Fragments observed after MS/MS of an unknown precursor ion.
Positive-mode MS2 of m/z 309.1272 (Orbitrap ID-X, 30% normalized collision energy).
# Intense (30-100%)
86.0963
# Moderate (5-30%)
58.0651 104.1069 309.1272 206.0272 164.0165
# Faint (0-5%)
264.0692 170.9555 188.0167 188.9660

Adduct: [M+H]+
Neutral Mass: 308.1195
Fragments: 206.0272 C10H8NO2S+, 164.0165 C8H6NOS+, 104.1069 C5H14NO+, 86.0963 C5H12N+, 58.0651 C3H8N+
Diagnostic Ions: 58.0651 = dimethyliminium
Formula: C15H20N2O3S
Smiles: CN(C)CCCOC(=O)CC1Sc2ccccc2NC1=O
